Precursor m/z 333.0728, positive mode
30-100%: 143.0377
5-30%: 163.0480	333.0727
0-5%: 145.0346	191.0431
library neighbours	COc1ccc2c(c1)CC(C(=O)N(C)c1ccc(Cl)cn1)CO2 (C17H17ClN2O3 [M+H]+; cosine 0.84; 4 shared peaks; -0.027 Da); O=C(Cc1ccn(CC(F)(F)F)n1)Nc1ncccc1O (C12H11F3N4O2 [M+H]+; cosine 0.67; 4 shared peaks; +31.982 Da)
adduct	[M+H]+
candidate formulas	C13H12ClF3N4O (+1.1 ppm), C11H17ClF3N2O2P (-3.9 ppm), C14H21O3PS2 (-4.4 ppm), C9H19ClFN4O2PS (+4.9 ppm); 98 CHNOPSFCl formulas within 10 ppm
formula	C13H12ClF3N4O
smiles	c1(CC(=O)N(C)c2ccc(Cl)cn2)ccn(CC(F)(F)F)n1
instrument	Bruker timsTOF Pro 2
collision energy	20 eV
ccs	167.2
